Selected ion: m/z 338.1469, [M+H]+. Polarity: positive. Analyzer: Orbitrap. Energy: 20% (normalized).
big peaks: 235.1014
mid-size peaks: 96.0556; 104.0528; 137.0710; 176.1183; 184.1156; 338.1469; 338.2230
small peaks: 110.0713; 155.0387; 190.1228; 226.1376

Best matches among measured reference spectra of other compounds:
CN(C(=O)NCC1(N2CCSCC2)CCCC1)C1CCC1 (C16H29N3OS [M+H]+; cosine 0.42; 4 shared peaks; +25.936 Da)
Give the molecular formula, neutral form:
C15H23N5S2
Connectivity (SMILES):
Cc1cn2nc(NCC3(N4CCSCC4)CCCC3)sc2n1
